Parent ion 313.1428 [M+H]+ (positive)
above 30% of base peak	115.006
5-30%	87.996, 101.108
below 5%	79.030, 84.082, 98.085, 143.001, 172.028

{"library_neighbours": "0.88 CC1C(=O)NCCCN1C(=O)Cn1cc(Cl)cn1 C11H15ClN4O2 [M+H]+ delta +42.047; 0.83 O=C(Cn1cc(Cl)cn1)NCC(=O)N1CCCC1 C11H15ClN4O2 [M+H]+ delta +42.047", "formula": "C14H21ClN4O2", "rdbe": "6", "smiles": "CC(C)C(=O)N1CCCN(C(=O)Cn2cc(Cl)cn2)CC1", "instrument": "Bruker timsTOF Pro 2", "collision_energy": "60 eV", "ccs": "164.8"}
